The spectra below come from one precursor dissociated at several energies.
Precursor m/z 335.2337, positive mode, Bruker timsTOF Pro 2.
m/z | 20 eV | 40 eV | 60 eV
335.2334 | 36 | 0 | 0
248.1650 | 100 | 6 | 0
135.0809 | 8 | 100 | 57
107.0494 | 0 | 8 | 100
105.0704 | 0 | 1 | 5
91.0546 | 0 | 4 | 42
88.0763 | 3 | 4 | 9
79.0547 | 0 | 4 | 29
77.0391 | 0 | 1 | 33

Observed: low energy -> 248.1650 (C15H22NO2+) base peak; high energy -> 107.0494 (C7H7O+) base peak.
ADDUCT	[M+H]+
FORMULA	C19H30N2O3
SMILES	CCOc1cccc(CNC(=O)CCC(C)(C)N2CCOCC2)c1
